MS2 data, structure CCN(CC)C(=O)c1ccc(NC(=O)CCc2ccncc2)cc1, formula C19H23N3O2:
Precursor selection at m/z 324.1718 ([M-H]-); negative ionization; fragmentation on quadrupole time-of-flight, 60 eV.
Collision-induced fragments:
moz <- c(91.043, 92.051, 93.046, 119.038, 147.057, 159.057, 161.073, 162.079, 163.090, 173.073, 175.089, 191.118)
int <- c(861, 159, 292, 359, 1000, 38, 79, 356, 28, 24, 50, 273)
Collision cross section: 191.4
